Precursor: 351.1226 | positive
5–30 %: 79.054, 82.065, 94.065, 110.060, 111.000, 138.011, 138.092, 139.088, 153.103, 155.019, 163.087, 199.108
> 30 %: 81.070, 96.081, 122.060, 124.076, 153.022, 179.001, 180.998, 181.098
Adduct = [M+H]+
Neutral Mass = 350.1146
Candidate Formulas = C13H20ClFN4O4 (-1.1 ppm), C9H18F4N6O2S (+1.5 ppm), C16H19ClN4O3 (+2.2 ppm), C15H24Cl2N2O3 (-3.1 ppm), C17H22N2O2S2 (+8.7 ppm); 101 CHNOPSFCl formulas within 10 ppm
Formula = C16H19ClN4O3
Precursor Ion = C16H20ClN4O3+
Fragments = 179.001 C8H4ClN2O+; 153.022 C7H6ClN2+; 124.076 C7H10NO+; 122.060 C7H8NO+; 110.060 C6H8NO+; 96.081 C6H10N+; 81.070 C6H9+; 79.054 C6H7+
Smiles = CNC(=O)CC1(O)CCCN(c2nc(-c3cccc(Cl)c3)no2)C1
Instrument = Bruker timsTOF Pro 2
Collision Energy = 40 eV
Ccs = 177.6
